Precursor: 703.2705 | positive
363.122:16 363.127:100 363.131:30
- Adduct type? [2M+Na]+
- Which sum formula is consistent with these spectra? C17H19F3N2O2
- MS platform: Bruker timsTOF Pro 2
- CE: 20 eV
- Collision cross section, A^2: 255.8
